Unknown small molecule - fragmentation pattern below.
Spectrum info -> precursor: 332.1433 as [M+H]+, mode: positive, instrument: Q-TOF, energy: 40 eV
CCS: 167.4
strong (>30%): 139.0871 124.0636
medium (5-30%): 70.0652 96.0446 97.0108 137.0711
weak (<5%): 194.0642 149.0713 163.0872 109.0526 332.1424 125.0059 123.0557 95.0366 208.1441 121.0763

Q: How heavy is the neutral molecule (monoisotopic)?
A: 331.1354
Q: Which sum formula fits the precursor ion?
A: C17H22N3O2S+
Q: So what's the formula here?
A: C17H21N3O2S
Q: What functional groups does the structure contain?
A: amide, aniline nitrogen, pyridine, pyrrolidine, thiophene
Q: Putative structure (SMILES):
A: O=C(Cc1cccs1)N1CCC(Oc2cccnc2N(C)C)C1
Q: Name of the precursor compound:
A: 1-(3-{[2-(dimethylamino)pyridin-3-yl]oxy}pyrrolidin-1-yl)-2-(thiophen-2-yl)ethan-1-one
